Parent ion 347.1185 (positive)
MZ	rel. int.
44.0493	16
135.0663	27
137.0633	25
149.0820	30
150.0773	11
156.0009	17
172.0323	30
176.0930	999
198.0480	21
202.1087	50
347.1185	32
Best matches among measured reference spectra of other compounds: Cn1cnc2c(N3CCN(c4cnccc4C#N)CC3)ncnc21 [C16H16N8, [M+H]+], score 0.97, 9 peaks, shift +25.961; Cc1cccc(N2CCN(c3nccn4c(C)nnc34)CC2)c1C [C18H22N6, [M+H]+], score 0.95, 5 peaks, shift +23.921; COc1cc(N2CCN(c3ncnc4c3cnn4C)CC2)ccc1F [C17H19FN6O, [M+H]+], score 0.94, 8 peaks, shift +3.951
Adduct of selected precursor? [M+H]+
So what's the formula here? C16H16ClFN6
Precursor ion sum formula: C16H17ClFN6+
Formula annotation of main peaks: 202.1087 C10H12N5+; 176.0930 C8H10N5+; 172.0323 C8H8ClFN+
Resolved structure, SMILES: Cn1cnc2c(N3CCN(c4ccc(F)c(Cl)c4)CC3)ncnc21
Proper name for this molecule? 6-[4-(3-chloro-4-fluorophenyl)piperazin-1-yl]-9-methyl-9H-purine
Instrument: Orbitrap ID-X
Energy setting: NCE 45
